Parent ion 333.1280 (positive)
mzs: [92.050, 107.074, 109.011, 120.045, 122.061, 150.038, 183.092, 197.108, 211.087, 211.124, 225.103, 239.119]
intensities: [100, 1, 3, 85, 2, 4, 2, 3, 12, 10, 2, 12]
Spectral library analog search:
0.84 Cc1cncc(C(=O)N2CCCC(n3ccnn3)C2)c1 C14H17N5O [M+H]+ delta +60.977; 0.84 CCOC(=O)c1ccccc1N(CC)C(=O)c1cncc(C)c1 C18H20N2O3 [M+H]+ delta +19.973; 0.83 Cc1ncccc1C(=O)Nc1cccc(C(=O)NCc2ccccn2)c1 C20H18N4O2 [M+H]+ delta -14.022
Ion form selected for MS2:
[M+H]+
Possible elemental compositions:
C14H19ClF2N4O (-2.5 ppm), C17H20N2O3S (+3.8 ppm), C10H21FN2O9 (-7.2 ppm); 72 CHNOPSFCl formulas within 10 ppm
Assigned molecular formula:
C17H20N2O3S
Key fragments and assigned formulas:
239.119 C15H15N2O+, 211.124 C14H15N2+, 211.087 C13H11N2O+, 120.045 C7H6NO+, 92.050 C6H6N+
Translate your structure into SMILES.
CCN(C(=O)c1cncc(C)c1)c1ccccc1S(=O)(=O)CC
MS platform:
Bruker timsTOF Pro 2
Collision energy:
40 eV
Collision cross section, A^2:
171.5
